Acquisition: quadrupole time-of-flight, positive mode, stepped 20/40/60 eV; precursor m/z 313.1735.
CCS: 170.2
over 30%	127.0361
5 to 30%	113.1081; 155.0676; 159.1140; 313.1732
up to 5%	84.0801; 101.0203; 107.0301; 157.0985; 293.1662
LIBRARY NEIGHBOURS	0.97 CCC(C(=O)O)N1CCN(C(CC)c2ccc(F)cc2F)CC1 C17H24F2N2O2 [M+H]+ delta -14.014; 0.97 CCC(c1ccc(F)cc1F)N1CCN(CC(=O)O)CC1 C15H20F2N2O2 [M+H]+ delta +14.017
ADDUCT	[M+H]+
CANDIDATE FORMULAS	C16H22F2N2O2 (+4.1 ppm), C13H26F2N2O2S (-6.7 ppm), C11H20F4N6 (-7.5 ppm), C9H19F3N8O (+9.1 ppm); 28 CHNOPSFCl formulas within 10 ppm
FORMULA	C16H22F2N2O2
SMILES	CCC(c1ccc(F)cc1F)N1CCN(C(C)C(=O)O)CC1
